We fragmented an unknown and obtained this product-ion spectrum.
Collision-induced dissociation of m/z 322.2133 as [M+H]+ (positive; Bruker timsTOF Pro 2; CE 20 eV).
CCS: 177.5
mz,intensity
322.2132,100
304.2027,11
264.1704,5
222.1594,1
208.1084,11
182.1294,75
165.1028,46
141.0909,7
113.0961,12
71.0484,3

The [M+H]+ assignment implies a neutral mass of 322.2133 - 1.0073 = 321.2060 Da.
My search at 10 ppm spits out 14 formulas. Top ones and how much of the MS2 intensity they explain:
C17H27N3O3 +2.4 ppm, 100%
C15H32NO4P -2.7 ppm, 99%
C15H24FN7 -5.3 ppm, 80%
Rather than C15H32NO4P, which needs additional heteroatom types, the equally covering C17H27N3O3 is selected (+2.4 ppm, RDBE 6).
Subformula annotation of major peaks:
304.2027 C17H26N3O2+, loss of water (H2O)
264.1704 C14H22N3O2+, loss of C3H6O
208.1084 C10H14N3O2+, loss of C7H14O
182.1294 C9H16N3O+, loss of C8H12O2
165.1028 C9H13N2O+, loss of C8H15NO2
141.0909 C8H13O2+, loss of C9H15N3O
113.0961 C7H13O+, loss of C10H15N3O2
Output: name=N-[(5,6-diethyl-3-oxo-2,3-dihydropyridazin-4-yl)methyl]-2-ethyloxane-3-carboxamide; formula=C17H27N3O3; smiles=CCc1n[nH]c(=O)c(CNC(=O)C2CCCOC2CC)c1CC
